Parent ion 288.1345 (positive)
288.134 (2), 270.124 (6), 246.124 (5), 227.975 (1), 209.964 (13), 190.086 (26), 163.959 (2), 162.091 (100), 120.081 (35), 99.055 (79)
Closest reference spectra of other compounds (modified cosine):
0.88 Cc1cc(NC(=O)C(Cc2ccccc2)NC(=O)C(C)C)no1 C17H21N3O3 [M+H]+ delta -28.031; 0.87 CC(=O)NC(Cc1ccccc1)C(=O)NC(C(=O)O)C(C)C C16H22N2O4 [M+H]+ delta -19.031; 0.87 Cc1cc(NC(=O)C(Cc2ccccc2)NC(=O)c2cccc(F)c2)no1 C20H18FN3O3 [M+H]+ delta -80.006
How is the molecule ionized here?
[M+H]+
What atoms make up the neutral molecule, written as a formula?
C15H17N3O3
What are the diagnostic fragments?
120.081 = phenylalanine immonium
Does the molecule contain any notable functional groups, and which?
amide, benzene ring
Resolved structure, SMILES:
CC(=O)NC(Cc1ccccc1)C(=O)Nc1cc(C)on1
MS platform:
Orbitrap ID-X
Energy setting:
15% (normalized)
